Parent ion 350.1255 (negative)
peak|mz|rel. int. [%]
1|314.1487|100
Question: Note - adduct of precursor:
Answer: [M+Cl]-
Question: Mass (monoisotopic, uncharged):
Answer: 315.1558
Question: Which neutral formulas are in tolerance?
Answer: C15H20F3N3O (+0.8 ppm), C10H18FN9O2 (-2.1 ppm), C12H27ClFN3OS (+4.3 ppm), C18H19F2N3 (+4.4 ppm), C9H25N5O5S (-4.9 ppm); 17 CHNOPSFCl formulas within 5 ppm
Question: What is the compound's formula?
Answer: C15H20F3N3O
Question: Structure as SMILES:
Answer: c1(C(F)(F)F)cnc(CNC(=O)C2CC2C2CCCCC2)[nH]1
Question: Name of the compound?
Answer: 2-cyclohexyl-N-{[4-(trifluoromethyl)-1H-imidazol-2-yl]methyl}cyclopropane-1-carboxamide
Question: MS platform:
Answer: Orbitrap ID-X
Question: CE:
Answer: NCE 20
